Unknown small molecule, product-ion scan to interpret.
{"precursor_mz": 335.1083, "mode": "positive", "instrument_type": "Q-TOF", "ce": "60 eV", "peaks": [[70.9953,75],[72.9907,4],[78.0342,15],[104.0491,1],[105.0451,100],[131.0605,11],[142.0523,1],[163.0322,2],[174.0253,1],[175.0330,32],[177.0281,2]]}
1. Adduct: [M+H]+
2. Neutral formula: C17H14N6S
3. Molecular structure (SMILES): c1ccc(-n2cnnc2NCc2csc(-c3ccccn3)n2)cc1
